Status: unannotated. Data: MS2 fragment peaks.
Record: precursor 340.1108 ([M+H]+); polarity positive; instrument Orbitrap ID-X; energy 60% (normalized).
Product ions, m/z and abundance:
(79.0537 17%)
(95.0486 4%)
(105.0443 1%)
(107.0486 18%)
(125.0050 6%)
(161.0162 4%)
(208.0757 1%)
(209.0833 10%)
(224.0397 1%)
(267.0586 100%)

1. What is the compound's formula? C18H17N3O2S
2. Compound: N-[4-(5-methyl-1,3-benzoxazol-2-yl)phenyl]-N'-propionylthiourea
3. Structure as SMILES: c1cc(C)cc2nc(-c3ccc(NC(=S)NC(=O)CC)cc3)oc12
